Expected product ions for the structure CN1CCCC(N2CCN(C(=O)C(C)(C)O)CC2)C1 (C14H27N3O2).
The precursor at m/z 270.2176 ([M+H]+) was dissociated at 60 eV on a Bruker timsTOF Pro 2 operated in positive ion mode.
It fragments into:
{"mass": [68.0494,70.0650,81.0575,82.0646,83.0728,96.0811,98.0967], "abundance": [5,48,2,2,3,14,100], "ann": ["C4H6N+","C4H8N+","C5H7N+","C5H8N+","C5H9N+","C6H10N+","C6H12N+"]}
Ion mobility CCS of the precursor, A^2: 161.3
